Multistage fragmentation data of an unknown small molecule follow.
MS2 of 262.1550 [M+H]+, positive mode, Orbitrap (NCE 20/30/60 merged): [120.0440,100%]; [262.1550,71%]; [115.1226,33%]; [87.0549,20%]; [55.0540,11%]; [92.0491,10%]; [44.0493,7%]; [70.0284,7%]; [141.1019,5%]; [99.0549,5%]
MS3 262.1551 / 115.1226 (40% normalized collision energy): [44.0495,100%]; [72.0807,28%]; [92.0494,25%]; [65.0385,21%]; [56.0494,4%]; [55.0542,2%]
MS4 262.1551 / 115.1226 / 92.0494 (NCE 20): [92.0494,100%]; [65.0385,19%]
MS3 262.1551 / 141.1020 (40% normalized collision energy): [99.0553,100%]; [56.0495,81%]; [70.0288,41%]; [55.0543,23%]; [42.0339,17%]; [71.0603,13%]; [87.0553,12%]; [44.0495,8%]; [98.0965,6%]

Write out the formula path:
C14H20N3O2+, minus C8H5NO2 gives C6H15N2+, minus H9N gives C6H6N+
C14H20N3O2+, minus C7H7NO gives C7H13N2O+
Q: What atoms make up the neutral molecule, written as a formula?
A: C14H19N3O2
Q: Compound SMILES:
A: CCCC1C(=O)NCCN1C(=O)Cc1ccncc1
